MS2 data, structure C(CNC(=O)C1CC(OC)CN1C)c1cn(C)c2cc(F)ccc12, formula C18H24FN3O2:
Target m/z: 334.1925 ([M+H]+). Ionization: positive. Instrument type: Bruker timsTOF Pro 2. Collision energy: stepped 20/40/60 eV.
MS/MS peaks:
82.0664 70 C5H8N+
114.0924 100 C6H12NO+
161.0644 4 C10H8FN+
176.0880 8 C11H11FN+
334.1937 55 C18H25FN3O2+
Ion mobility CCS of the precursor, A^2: 175.8
